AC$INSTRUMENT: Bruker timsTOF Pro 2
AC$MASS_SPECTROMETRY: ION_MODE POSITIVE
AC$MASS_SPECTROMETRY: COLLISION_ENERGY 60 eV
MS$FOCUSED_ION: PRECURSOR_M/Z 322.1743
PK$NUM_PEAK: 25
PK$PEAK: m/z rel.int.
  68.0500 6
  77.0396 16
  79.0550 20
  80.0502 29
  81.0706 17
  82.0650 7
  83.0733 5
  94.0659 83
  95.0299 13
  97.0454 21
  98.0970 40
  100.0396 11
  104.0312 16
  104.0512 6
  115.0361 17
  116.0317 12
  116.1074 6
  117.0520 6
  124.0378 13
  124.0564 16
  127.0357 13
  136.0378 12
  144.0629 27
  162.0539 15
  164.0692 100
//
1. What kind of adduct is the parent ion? [M+H]+
2. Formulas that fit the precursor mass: C11H23F4N3O3 (-1.7 ppm), C14H22F3N3O2 (+1.9 ppm), C14H28ClN3OS (+8.9 ppm); 27 CHNOPSFCl formulas within 10 ppm
3. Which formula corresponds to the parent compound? C14H22F3N3O2
4. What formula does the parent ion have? C14H23F3N3O2+
5. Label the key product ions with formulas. 164.0692 C7H9F3N+; 136.0378 C5H5F3N+; 127.0357 C7H5F2+; 124.0378 C4H5F3N+; 104.0312 C4H4F2N+; 100.0396 C4H6NO2+; 98.0970 C6H12N+; 81.0706 C6H9+
6. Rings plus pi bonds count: 4
7. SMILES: CC(C)C1(O)CN(C(=O)NCC23CNCC2(C(F)(F)F)C3)C1
